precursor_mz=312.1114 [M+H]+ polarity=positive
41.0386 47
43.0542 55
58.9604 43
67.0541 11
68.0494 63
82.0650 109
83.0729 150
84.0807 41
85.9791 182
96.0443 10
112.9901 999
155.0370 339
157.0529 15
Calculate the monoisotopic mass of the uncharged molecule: 311.1037. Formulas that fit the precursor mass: C14H18ClN3O3 (+1.5 ppm), C10H19FN3O5P (-1.6 ppm), C12H20ClF2N3S (+2.2 ppm), C11H19ClFN3O4 (-2.2 ppm); 19 CHNOPSFCl formulas within 5 ppm. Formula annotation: C14H18ClN3O3. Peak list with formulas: 155.0370 C7H8ClN2+; 112.9901 C4H2ClN2+; 83.0729 C5H9N+; 82.0650 C5H8N+; 68.0494 C4H6N+. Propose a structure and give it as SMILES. CC(C)c1ncc(Cl)c(C(=O)N2CCC(C)(C(=O)O)C2)n1. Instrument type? Orbitrap ID-X. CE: NCE 60.
